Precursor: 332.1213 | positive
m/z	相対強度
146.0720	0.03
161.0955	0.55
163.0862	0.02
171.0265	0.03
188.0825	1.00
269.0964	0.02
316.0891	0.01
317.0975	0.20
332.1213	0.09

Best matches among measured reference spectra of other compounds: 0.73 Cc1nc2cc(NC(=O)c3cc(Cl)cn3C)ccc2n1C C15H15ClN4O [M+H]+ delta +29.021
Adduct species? [M+H]+
Monoisotopic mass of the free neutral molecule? 331.1132
State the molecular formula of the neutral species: C17H15F2N3O2
Peak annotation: 317.0975 C16H13F2N3O2+; 171.0265 C8H5F2O2+
What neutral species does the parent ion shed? CH3 (a methyl radical) to 317.0975
2D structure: COc1c(F)ccc(F)c1C(=O)Nc1ccc2c(c1)nc(C)n2C
Which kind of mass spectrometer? Bruker timsTOF Pro 2
Which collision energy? 40 eV
Collision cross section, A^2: 180.3
